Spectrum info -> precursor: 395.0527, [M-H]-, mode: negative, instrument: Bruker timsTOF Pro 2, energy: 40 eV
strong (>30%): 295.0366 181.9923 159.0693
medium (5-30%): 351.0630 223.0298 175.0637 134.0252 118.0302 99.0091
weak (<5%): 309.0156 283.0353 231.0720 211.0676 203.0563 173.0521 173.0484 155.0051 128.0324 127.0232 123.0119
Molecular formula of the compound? C17H14F2N2O5S. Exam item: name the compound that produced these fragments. 1-{4-[(2,4-difluorophenyl)sulfamoyl]phenyl}-5-oxopyrrolidine-3-carboxylic acid. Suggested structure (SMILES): C1(C(=O)O)CC(=O)N(c2ccc(S(=O)(=O)Nc3ccc(F)cc3F)cc2)C1.
